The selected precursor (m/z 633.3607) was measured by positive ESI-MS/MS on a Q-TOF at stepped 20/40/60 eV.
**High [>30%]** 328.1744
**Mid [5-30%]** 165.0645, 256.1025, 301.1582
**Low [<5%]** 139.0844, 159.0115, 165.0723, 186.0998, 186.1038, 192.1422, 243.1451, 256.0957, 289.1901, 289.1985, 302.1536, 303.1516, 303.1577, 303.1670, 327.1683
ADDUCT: [2M+Na]+
NEUTRAL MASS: 305.1852
PRECURSOR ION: C30H46N10NaO4+
FORMULA: C15H23N5O2
RDBE: 7
SMILES: CCNC(=O)C(C)NC(=O)Nc1cc(C#N)cn1C(C)(C)C
